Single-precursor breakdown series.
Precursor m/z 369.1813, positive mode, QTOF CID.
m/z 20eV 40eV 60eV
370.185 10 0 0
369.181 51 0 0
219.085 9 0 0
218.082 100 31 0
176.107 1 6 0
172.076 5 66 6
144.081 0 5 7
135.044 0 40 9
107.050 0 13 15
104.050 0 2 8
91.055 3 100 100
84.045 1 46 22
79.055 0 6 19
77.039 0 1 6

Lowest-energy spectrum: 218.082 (C12H12NO3+) on top. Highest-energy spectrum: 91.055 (C7H7+) on top.
Q: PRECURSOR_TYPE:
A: [M+H]+
Q: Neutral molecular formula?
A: C21H24N2O4
Q: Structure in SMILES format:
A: O=C(CC1CN(Cc2ccccc2)CCO1)NC(C(=O)O)c1ccccc1
